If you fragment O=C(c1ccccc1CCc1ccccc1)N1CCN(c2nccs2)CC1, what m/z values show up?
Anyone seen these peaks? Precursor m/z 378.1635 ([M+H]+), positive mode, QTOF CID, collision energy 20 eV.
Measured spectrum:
peak_mz = { 378.1641, 209.0967, 131.0496 };
i = { 47, 100, 11 };
CCS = 183.0
